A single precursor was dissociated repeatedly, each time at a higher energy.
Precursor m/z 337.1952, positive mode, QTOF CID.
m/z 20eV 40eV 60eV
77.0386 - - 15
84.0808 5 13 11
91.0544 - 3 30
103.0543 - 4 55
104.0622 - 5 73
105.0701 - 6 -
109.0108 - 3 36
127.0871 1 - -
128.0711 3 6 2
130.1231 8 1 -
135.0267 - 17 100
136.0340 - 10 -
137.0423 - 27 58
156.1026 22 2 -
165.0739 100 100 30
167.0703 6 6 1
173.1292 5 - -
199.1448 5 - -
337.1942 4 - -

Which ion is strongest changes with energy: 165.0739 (C10H13S+) at the low end, 135.0267 (C8H7S+) at the high end.
Adduct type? [M+H]+. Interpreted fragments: 165.0739 C10H13S+, 156.1026 C8H14NO2+, 137.0423 C8H9S+, 136.0340 C8H8S+, 135.0267 C8H7S+, 109.0108 C6H5S+, 104.0622 C8H8+, 103.0543 C8H7+. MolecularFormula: C18H28N2O2S. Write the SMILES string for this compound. CCOC1CCN(C(=O)NC(C)c2ccc(SCC)cc2)CC1.
